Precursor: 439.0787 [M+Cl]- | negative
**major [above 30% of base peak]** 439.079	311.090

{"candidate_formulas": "C21H21FO5S (-0.2 ppm), C12H12F4N10O2 (+3.0 ppm), C15H24Cl2F6O (-3.8 ppm); 98 CHNOPSFCl formulas within 5 ppm", "formula": "C21H21FO5S", "fragments": "311.090 C19H16FOS-", "class": "Organooxygen compounds / Carbohydrates and carbohydrate conjugates", "name": "Ipragliflozin", "smiles": "OCC1OC(c2ccc(F)c(Cc3cc4ccccc4s3)c2)C(O)C(O)C1O", "instrument": "Orbitrap ID-X", "collision_energy": "15% (normalized)"}
